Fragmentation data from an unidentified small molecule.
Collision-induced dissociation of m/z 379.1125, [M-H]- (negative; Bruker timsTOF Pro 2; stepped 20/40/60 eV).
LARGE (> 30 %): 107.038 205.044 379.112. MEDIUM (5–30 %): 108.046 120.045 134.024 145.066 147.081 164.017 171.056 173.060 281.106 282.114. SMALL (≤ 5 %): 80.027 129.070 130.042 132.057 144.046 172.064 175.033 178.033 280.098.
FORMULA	C21H20N2O3S
GROUPS	amide; benzene ring; thiazole
SMILES	O=C(CC1CCOc2ccccc21)Nc1cccc(OCc2cscn2)c1
